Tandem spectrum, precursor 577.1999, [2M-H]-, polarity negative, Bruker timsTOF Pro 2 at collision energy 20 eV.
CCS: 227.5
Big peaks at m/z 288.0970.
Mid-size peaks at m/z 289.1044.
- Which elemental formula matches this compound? C12H14F3N3O2
